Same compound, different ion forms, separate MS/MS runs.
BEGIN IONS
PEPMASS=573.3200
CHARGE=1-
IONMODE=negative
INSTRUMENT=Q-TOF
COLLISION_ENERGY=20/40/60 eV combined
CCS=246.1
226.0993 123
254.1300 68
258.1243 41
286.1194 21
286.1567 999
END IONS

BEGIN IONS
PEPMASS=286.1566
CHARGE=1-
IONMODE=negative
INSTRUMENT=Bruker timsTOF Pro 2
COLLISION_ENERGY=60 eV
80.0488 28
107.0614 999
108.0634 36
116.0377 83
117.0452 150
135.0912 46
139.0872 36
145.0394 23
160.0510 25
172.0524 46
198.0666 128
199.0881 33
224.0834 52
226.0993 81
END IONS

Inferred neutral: 287.1636 from 573.3200 as [2M-H]-; 287.1639 from 286.1566 as [M-H]-
- Write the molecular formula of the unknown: C16H21N3O2
- Annotated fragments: from the [M-H]- precursor, 226.0993 C13H12N3O-, 224.0834 C13H10N3O-, 198.0666 C11H8N3O-, 117.0452 C7H5N2-, 116.0377 C7H4N2-
- Proposed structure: COCCC1(CNc2nc3ccccc3c(=O)[nH]2)CCC1
